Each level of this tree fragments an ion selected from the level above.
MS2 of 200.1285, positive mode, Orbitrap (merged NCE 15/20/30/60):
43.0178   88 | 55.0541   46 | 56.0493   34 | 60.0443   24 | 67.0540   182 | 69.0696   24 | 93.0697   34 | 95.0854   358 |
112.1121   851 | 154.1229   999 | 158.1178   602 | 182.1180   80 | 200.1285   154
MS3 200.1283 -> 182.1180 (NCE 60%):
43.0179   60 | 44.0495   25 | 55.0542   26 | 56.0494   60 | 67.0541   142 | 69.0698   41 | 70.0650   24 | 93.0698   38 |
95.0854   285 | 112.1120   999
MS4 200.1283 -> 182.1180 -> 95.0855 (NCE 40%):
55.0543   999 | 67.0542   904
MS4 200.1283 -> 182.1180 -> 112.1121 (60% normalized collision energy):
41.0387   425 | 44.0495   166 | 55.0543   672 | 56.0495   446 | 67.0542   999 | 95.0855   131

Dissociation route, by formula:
C10H18NO3+ -(H2O)-> C10H16NO2+ -(C3H5NO2)-> C7H11+
C10H18NO3+ -(H2O)-> C10H16NO2+ -(C3H2O2)-> C7H14N+
Question: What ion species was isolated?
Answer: [M+H]+
Question: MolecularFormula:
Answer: C10H17NO3
Question: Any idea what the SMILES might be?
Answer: CC(=O)NC1(C(=O)O)CCCCCC1
